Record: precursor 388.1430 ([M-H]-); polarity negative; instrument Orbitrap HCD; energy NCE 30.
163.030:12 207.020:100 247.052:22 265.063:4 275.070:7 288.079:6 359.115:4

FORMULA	C18H20FN5O4
FRAGMENTS	359.115 C17H16FN4O4-; 288.079 C14H11FN3O3-; 207.020 C12H3N2O2-
SMILES	CON=C1CN(c2nc3c(cc2F)c(=O)c(C(=O)O)cn3C2CC2)CC1CN
NAME	Gemifloxacin
